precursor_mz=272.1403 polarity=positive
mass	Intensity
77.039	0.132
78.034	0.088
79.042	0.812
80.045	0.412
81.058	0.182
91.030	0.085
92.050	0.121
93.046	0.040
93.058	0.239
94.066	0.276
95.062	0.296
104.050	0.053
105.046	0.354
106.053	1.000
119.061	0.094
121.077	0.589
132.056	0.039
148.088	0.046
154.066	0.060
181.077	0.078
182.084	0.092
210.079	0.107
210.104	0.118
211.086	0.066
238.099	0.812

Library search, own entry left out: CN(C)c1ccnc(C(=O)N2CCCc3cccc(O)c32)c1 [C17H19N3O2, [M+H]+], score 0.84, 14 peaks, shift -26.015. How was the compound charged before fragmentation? [M+H]+. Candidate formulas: C8H17N9S (+1.0 ppm), C15H17N3O2 (+3.5 ppm), C10H18ClN7 (+6.6 ppm), C8H14FN9O (+9.2 ppm), C10H15F2N7 (-9.9 ppm); 19 CHNOPSFCl formulas within 10 ppm. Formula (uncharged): C15H17N3O2. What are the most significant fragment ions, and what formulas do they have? 238.099 C14H12N3O+; 121.077 C7H9N2+; 106.053 C6H6N2+; 105.046 C6H5N2+; 95.062 C5H7N2+; 94.066 C6H8N+; 93.058 C6H7N+; 79.042 C5H5N+. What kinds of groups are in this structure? amide, phenol, benzene ring, pyridine. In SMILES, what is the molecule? Cc1cccc(O)c1NC(=O)c1cc(N(C)C)ccn1. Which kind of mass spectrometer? Bruker timsTOF Pro 2. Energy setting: 60 eV. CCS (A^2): 161.1.
